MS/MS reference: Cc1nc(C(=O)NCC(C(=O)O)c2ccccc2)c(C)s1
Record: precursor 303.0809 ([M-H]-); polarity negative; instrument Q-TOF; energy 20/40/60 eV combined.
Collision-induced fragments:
Dominant (>30%):
155.0281 [C6H7N2OS-]
Intermediate (5-30%):
112.0222 [C5H6NS-], 156.0258
